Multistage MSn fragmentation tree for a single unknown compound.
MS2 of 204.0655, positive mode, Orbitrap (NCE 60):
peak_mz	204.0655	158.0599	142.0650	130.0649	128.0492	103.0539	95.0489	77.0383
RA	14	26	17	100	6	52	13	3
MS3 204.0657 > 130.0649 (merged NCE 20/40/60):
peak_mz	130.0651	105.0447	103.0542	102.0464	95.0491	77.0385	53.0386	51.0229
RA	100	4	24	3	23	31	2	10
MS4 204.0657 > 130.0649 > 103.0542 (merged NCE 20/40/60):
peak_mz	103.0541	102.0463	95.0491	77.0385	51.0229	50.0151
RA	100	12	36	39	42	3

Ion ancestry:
C11H10NO3+ -(C2H2O3)-> C9H8N+ -(CHN)-> C8H7+
adduct	[M+H]+
formula	C11H9NO3
smiles	Cc1cccc2c(=O)c(C(=O)O)c[nH]c12
